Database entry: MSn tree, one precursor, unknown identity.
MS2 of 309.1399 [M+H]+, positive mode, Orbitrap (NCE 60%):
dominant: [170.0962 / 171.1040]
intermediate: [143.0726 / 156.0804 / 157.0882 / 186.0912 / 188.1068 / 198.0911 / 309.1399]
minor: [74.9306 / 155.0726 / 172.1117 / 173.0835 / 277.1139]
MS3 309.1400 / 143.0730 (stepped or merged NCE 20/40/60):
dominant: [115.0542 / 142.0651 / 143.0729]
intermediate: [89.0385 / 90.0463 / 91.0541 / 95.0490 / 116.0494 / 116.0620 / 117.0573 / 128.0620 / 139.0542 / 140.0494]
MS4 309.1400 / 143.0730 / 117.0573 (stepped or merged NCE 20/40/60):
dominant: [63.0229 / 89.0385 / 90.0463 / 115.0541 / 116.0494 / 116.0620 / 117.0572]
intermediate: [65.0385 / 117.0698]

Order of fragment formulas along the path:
C19H18FN2O+, minus C9H9FNO gives C10H9N+, minus C2H2 gives C8H7N+
Question: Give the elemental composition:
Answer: C19H17FN2O
Question: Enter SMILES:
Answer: CCc1nc2ccccc2c(C(=O)Nc2ccc(F)cc2)c1C
